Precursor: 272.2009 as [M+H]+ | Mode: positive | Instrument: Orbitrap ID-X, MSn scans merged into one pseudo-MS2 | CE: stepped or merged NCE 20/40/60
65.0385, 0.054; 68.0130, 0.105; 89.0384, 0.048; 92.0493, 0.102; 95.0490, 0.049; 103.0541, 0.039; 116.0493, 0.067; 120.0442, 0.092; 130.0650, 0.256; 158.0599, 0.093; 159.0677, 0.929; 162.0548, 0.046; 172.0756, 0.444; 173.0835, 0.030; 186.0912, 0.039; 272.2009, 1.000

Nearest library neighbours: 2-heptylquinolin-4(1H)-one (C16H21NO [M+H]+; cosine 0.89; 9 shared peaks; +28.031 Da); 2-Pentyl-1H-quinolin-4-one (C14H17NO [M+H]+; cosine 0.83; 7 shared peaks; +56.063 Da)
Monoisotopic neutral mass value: 271.1936
Formula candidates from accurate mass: C18H25NO (0.0 ppm), C15H26FNO2 (-4.2 ppm), C13H25F4N (+4.8 ppm); 4 CHNOPSFCl formulas within 5 ppm
Assigned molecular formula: C18H25NO
Double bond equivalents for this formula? 7
Compound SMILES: CCCCCCCCCc1cc(=O)c2ccccc2[nH]1
Which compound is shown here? 2-Nonylquinolin-4(1h)-One
